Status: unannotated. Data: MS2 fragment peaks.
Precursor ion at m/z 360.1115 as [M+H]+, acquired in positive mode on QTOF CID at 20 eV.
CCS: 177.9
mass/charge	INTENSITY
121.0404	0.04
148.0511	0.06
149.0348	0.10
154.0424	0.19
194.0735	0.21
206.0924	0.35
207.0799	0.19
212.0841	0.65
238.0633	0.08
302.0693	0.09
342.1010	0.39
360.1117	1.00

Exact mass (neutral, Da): 359.1037. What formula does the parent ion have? C18H19ClN3O3+. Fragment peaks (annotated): 342.1010 C18H17ClN3O2+; 212.0841 C11H15ClNO+; 206.0924 C10H12N3O2+; 194.0735 C11H13ClN+; 154.0424 C8H9ClN+. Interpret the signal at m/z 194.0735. C11H13ClN+. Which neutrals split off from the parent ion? H2O (water) to 342.1010. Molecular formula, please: C18H18ClN3O3. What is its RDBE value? 11. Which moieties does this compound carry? amide; nitrile; benzene ring; morpholine; aryl chloride. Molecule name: 3-{2-[2-(2-chlorophenyl)-5-methylmorpholin-4-yl]-2-oxoethyl}-5-methyl-1,2-oxazole-4-carbonitrile. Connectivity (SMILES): C1(c2ccccc2Cl)CN(C(=O)Cc2noc(C)c2C#N)C(C)CO1.
